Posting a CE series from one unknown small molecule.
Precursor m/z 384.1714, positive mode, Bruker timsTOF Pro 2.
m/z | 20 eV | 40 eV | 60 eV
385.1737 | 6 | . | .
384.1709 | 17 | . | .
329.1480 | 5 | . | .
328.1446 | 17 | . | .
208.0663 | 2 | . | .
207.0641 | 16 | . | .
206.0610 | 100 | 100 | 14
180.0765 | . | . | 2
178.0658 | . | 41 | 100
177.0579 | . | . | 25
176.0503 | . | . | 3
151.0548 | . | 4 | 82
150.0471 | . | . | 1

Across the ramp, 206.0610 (C14H8NO+) is the base peak at the low end and 178.0658 (C13H8N+) at the high end.
Adduct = [M+H]+
Fragments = 328.1446 C21H18N3O+, 206.0610 C14H8NO+, 178.0658 C13H8N+, 177.0579 C13H7N+, 151.0548 C12H7+
Formula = C24H21N3O2
Smiles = N(C(=O)c1ccccc1-c1ccccc1C#N)c1ccc(NC(=O)CC)c(C)c1
